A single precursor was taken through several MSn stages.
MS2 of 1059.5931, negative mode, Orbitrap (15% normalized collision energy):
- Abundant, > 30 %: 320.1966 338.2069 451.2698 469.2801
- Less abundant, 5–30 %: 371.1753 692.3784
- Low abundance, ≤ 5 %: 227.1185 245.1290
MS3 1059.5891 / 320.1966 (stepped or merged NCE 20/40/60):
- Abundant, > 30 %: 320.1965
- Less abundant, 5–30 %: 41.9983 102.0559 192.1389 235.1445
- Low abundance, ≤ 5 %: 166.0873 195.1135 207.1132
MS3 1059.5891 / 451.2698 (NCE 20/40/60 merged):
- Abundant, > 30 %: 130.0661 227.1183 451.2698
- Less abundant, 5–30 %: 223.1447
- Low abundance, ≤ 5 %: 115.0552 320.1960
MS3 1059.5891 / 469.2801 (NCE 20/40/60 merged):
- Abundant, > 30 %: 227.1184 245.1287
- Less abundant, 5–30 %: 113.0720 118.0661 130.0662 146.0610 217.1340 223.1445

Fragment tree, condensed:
C59H79N8O10-, minus C42H53N5O7 gives C17H26N3O3-
ADDUCT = [M+HCOO]-
FORMULA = C58H78N8O8
SMILES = CNC(C)C(=O)NC(C(=O)N1CCCC1C(=O)NC1c2ccccc2CC1OCC#CC#CCOC1Cc2ccccc2C1NC(=O)C1CCCN1C(=O)C(NC(=O)C(C)NC)C1CCCCC1)C1CCCCC1
